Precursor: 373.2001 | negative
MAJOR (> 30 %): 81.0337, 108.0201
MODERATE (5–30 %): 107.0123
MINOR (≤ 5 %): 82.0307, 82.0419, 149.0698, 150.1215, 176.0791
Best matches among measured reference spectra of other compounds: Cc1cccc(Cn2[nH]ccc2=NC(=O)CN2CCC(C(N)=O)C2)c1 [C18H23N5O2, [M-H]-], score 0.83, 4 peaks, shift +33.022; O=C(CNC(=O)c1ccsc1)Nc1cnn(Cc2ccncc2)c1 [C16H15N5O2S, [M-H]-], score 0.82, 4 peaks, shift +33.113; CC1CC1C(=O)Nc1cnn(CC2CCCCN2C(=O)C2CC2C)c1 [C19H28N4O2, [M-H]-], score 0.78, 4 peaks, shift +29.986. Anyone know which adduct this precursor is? [M+HCOO]-. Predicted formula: C17H24N6O. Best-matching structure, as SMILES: n1cc(NC(=O)Nc2cnn(C(C)C3CC3)c2)cn1C1CCCC1. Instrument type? Bruker timsTOF Pro 2. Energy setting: 60 eV. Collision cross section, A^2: 205.9.
